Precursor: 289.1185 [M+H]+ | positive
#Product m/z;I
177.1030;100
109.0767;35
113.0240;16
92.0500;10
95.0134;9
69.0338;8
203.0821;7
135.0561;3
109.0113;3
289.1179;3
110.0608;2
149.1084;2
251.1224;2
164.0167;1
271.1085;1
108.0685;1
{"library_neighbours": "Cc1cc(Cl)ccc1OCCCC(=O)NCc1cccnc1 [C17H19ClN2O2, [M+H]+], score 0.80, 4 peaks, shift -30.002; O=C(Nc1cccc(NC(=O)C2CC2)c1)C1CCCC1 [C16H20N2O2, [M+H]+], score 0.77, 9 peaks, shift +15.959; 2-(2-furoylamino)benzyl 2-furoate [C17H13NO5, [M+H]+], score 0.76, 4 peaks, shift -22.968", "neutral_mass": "288.1110", "formula": "C15H16N2O4", "precursor_ion": "C15H17N2O4+", "rdbe": "9", "smiles": "O=C(Nc1cccc(NC(=O)C2(C(=O)O)CC2)c1)C1CC1", "instrument": "Bruker timsTOF Pro 2", "collision_energy": "stepped 20/40/60 eV", "ccs": "169.3"}
